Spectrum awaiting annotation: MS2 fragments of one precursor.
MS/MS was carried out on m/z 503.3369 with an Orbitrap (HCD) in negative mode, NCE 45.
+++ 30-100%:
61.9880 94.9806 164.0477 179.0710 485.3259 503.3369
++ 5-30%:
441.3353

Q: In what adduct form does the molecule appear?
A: [M-H]-
Q: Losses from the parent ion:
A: H2O (water) to 485.3259
Q: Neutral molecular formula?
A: C30H48O6
Q: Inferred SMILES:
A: C(O)C1(C)C(O)C(O)CC2(C)C1CCC1(C)C2CC=C2C3C(C(=O)O)(CCC(C)C3(C)O)CCC21C
Q: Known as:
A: Myrianthic acid
